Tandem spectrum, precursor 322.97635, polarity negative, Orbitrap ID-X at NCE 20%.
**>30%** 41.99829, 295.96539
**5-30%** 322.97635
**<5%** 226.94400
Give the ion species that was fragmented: [M-H]-. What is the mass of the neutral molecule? 323.9834. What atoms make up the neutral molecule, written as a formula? C9H8BrF3N4O. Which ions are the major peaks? 295.96539 C8H6BrF3N3O-; 226.94400 C5H3BrF3N2-; 41.99829 CNO-. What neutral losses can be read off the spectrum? CHN (hydrogen cyanide) to 295.96539. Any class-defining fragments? 41.99829 = cyanate. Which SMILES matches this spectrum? n1(CC(=O)NCC#N)nc(C(F)(F)F)c(Br)c1C.
